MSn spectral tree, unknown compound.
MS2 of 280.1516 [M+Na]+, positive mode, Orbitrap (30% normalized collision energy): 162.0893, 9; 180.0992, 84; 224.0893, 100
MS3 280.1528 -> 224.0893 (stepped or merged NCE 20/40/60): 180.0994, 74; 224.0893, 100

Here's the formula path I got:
C13H23NNaO4+ -(C4H8)-> C9H15NNaO4+
Q: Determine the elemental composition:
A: C13H23NO4
Q: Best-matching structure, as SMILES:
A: CC(C)(C)OC(=O)N1CCCC(CCC(=O)O)C1
